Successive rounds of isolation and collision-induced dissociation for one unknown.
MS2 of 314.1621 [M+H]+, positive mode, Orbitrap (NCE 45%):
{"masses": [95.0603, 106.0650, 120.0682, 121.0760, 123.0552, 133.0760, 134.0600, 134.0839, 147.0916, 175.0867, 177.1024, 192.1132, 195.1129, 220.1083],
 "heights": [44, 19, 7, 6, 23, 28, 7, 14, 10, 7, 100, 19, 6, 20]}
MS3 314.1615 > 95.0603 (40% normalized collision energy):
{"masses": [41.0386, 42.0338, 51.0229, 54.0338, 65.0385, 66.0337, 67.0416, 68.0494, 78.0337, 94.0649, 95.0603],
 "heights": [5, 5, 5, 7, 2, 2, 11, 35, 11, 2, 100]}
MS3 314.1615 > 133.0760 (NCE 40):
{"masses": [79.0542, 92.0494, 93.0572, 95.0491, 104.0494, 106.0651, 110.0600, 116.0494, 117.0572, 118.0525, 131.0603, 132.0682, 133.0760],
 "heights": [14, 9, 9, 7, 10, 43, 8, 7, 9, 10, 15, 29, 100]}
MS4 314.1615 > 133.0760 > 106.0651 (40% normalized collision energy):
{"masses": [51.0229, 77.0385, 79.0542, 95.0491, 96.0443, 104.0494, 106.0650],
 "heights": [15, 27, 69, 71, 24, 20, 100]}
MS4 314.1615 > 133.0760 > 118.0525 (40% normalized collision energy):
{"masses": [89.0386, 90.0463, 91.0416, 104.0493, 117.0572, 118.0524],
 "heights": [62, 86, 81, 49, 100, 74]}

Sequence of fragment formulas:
C16H20N5O2+ -(C11H13N3O2)-> C5H7N2+
C16H20N5O2+ -(C8H11N3O2)-> C8H9N2+ -(CHN)-> C7H8N+
C16H20N5O2+ -(C8H11N3O2)-> C8H9N2+ -(CH3)-> C7H6N2+
What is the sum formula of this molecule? C16H19N5O2. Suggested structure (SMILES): Cc1cc(C(=O)NCc2cccc(N3CCOCC3)n2)cnn1.
